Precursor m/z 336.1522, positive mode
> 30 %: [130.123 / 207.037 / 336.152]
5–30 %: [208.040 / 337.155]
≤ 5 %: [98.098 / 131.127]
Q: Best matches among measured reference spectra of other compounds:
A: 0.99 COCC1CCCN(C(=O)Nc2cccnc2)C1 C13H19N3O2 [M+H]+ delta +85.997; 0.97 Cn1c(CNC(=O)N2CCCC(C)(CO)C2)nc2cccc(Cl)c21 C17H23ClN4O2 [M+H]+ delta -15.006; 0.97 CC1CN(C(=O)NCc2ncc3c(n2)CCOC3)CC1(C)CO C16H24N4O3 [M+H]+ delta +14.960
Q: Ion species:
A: [M+H]+
Q: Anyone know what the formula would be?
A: C17H19F2N3O2
Q: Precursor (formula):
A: C17H20F2N3O2+
Q: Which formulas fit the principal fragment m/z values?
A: 207.037 C10H5F2N2O+, 130.123 C7H16NO+
Q: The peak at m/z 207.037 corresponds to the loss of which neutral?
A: C7H15NO
Q: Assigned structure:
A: COCC1(C)CCN(C(=O)c2c[nH]nc2-c2c(F)cccc2F)C1
Q: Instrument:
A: Bruker timsTOF Pro 2
Q: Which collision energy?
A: 20 eV
Q: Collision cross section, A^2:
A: 172.8
